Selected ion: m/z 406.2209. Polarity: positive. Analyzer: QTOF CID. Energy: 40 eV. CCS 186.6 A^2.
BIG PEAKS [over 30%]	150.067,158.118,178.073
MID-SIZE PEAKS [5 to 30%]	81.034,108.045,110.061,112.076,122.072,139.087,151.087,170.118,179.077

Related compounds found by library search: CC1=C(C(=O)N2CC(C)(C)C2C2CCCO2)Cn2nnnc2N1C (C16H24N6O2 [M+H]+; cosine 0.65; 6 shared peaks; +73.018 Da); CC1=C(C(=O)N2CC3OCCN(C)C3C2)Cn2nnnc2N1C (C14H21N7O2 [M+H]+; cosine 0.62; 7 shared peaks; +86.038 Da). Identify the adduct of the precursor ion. [M+H]+. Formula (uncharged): C18H27N7O4. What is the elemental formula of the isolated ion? C18H28N7O4+. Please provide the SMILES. CCOC(=O)C1CCN(C(=O)CN(C)C(=O)C2=C(C)N(C)c3nnnn3C2)CC1.
